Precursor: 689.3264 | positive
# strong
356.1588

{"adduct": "[2M+Na]+", "formula": "C17H23N3O4", "instrument": "Bruker timsTOF Pro 2", "collision_energy": "20/40/60 eV combined", "ccs": "251.8"}
